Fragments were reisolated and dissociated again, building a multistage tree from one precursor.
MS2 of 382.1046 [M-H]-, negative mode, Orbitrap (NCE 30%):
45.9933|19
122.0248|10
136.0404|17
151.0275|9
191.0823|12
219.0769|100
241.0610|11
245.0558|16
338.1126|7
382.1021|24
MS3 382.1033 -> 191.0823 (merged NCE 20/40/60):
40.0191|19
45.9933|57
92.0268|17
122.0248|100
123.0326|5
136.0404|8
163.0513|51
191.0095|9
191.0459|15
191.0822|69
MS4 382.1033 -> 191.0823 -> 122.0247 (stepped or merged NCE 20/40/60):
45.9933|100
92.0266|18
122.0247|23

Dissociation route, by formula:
C19H16N3O6- -(C9H5NO4)-> C10H11N2O2- -(C4H7N)-> C6H4NO2-
Which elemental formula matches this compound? C19H17N3O6. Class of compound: Benzene and substituted derivatives / Benzoic acids and derivatives. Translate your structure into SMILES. O=C(O)c1ccccc1NC(=O)C1CCCN1C(=O)c1ccc([N+](=O)[O-])cc1. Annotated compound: 2-[[1-(4-nitrobenzoyl)pyrrolidine-2-carbonyl]amino]benzoic acid.
